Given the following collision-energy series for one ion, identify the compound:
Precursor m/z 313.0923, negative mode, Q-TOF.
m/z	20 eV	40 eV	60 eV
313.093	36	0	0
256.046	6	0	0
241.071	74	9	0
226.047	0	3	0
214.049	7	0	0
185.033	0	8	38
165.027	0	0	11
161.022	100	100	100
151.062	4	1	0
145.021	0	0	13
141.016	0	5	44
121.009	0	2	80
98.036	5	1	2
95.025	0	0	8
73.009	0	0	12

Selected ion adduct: [M-H]-
Annotate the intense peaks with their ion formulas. 241.071 C10H8F3N4-, 161.022 C7H4F3O-, 141.016 C7H3F2O-, 121.009 C7H2FO-
Give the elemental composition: C13H13F3N4O2
Predicted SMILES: CC(Oc1ccc(C(F)(F)F)cc1)C(=O)Nc1nncn1C
